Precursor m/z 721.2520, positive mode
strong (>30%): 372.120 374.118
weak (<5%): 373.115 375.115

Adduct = [2M+Na]+
Formula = C16H20ClN5O2
Instrument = Bruker timsTOF Pro 2
Collision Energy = 20/40/60 eV combined
Ccs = 261.1
